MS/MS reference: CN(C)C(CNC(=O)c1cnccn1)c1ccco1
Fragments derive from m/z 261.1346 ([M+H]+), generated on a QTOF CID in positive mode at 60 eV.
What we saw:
large | 79.030 [C4H3N2+] 80.050 [C5H6N+]
medium | 81.035 109.053 118.029 [C7H4NO+]
small | 65.039 [C5H5+] 116.050 169.061 [C10H7N3+] 171.053
Ion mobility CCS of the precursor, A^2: 156.7
